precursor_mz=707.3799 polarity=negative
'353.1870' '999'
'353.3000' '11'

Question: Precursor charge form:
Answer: [2M-H]-
Question: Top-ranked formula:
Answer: C21H26N2O3
Question: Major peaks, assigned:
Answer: 353.1870 C21H25N2O3-
Question: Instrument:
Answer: Bruker timsTOF Pro 2
Question: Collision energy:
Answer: 20 eV
Question: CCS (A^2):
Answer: 263.3
